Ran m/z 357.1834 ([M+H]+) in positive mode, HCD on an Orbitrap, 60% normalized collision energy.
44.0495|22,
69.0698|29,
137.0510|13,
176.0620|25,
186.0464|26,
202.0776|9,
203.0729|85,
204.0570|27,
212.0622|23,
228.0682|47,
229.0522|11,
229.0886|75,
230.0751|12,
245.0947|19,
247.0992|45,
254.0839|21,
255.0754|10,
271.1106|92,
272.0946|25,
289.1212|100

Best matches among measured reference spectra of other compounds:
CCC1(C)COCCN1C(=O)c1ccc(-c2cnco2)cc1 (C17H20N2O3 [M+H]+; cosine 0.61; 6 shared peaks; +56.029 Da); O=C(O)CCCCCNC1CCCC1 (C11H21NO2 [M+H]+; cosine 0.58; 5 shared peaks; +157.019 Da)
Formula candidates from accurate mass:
C18H21FN6O (+0.1 ppm), C10H23ClF2N10 (-0.7 ppm), C10H25FN8O3S (+1.9 ppm), C17H31ClF2OS (+2.5 ppm), C23H23F3 (+2.6 ppm); 31 CHNOPSFCl formulas within 5 ppm
Based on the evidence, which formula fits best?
C18H21FN6O
Identify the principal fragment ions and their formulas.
289.1212 C13H14FN6O+; 272.0946 C13H11FN5O+; 271.1106 C13H12FN6+; 254.0839 C13H9FN5+; 245.0947 C11H10FN6+; 228.0682 C11H7FN5+; 69.0698 C5H9+; 44.0495 C2H6N+
Annotated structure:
n1c(NC2CCCC2)nc(NCCO)c2cnn(-c3ccc(F)cc3)c12
